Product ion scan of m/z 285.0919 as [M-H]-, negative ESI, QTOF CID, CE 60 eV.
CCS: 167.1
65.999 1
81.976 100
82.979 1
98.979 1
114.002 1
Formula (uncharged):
C12H18N2O4S
Ion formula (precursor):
C12H17N2O4S-
Which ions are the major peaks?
81.976 C3NS-
Functional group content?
carboxylic acid; amide; methoxy
Give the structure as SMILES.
COc1cc(C(=O)N(CCC(=O)O)CC(C)C)sn1
